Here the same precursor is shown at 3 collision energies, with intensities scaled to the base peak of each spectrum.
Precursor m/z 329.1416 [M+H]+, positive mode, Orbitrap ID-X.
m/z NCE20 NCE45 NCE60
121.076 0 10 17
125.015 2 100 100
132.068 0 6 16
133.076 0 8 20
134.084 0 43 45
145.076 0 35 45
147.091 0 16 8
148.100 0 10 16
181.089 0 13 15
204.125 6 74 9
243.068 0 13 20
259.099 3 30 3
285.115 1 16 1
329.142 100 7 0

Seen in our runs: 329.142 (C19H22ClN2O+) tops the low-energy scan, 125.015 (C7H6Cl+) tops the high-energy scan.
1. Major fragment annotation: 285.115 C17H18ClN2+; 259.099 C15H16ClN2+; 243.068 C14H12ClN2+; 204.125 C12H16N2O+; 181.089 C13H11N+; 148.100 C9H12N2+; 147.091 C9H11N2+; 145.076 C9H9N2+
2. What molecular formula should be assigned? C19H21ClN2O
3. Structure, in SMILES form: CC1CCN(c2cc(N)cc(C(=O)c3ccc(Cl)cc3)c2)CC1
